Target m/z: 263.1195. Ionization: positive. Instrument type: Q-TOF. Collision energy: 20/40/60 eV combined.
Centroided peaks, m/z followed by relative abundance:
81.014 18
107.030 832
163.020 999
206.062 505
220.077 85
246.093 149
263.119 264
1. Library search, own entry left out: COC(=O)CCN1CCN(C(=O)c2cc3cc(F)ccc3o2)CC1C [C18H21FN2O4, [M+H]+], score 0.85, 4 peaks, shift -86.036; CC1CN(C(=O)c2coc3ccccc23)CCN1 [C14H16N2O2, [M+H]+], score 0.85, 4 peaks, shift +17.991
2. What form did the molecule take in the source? [M+H]+
3. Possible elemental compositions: C14H15FN2O2 (+1.8 ppm), C12H20FO3P (-4.5 ppm), C9H16ClFN6 (+5.0 ppm), C9H15F5N2O (+6.8 ppm), C9H18N4O3S (+8.6 ppm); 17 CHNOPSFCl formulas within 10 ppm
4. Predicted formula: C14H15FN2O2
5. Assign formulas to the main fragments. 246.093 C14H13FNO2+; 220.077 C12H11FNO2+; 206.062 C11H9FNO2+; 163.020 C9H4FO2+; 107.030 C7H4F+
6. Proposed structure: c1cc2oc(C(=O)N3CCNC(C)C3)cc2cc1F
